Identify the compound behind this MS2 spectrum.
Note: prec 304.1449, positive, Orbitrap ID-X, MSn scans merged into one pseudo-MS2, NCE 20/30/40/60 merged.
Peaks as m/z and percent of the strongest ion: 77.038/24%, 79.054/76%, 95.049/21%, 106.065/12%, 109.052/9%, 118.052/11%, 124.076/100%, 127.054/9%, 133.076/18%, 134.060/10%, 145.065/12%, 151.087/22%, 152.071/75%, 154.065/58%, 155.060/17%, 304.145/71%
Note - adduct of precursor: [M+H]+. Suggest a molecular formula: C19H17N3O. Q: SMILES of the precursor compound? CCc1ccc(C(=O)NN=Cc2cccc3ccccc23)nc1.
